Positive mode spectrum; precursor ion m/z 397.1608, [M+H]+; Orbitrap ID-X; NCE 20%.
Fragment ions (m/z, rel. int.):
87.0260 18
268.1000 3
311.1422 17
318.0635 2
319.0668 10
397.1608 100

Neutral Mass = 396.1541
Precursor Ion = C19H29N2O3S2+
Formula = C19H28N2O3S2
Groups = amide; tertiary amine; thioether; benzene ring
Smiles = CS(=O)(=O)c1ccc(CCC(=O)N2CCCN(C3CCSC3)CC2)cc1
Name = 3-(4-methanesulfonylphenyl)-1-[4-(thiolan-3-yl)-1,4-diazepan-1-yl]propan-1-one
